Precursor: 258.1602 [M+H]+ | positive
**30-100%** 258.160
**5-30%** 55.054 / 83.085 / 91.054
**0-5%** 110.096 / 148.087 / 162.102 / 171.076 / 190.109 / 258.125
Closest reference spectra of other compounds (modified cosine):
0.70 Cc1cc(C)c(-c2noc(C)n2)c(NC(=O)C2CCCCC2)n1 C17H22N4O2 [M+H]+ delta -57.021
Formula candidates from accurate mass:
C15H19N3O (+0.4 ppm), C7H21ClFN7 (-0.7 ppm), C12H20FN3O2 (-4.0 ppm)
Suggest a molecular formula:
C15H19N3O
What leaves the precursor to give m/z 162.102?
C6H8O
Can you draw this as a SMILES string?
N(C(=O)C(C)C1CCC1)c1cnc2c(C)cccn12
Instrument:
Orbitrap ID-X
Energy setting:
NCE 20%
